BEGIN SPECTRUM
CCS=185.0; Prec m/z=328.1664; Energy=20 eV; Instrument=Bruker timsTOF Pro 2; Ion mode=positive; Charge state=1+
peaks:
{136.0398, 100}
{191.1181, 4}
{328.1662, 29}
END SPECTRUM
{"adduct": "[M+H]+", "neutral_mass": "327.1583", "formula": "C18H21N3O3", "fragments": "191.1181 C11H15N2O+; 136.0398 C7H6NO2+", "groups": "amide; methoxy; aniline nitrogen; benzene ring; pyridine; piperazine", "smiles": "C1CN(c2cccc(OC)c2)CCN1C(=O)c1ccc(=O)n(C)c1", "name": "5-[4-(3-methoxyphenyl)piperazine-1-carbonyl]-1-methyl-1,2-dihydropyridin-2-one"}
